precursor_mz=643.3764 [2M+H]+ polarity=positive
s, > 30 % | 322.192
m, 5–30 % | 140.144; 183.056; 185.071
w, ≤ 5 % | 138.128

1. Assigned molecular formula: C20H23N3O
2. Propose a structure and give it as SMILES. O=C(c1ccccc1-c1cncnc1)N1CCC2(CCCCC2)C1
3. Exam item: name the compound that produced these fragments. 2-[2-(pyrimidin-5-yl)benzoyl]-2-azaspiro[4.5]decane
4. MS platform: Bruker timsTOF Pro 2
5. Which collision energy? 20/40/60 eV combined
6. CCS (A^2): 258.3
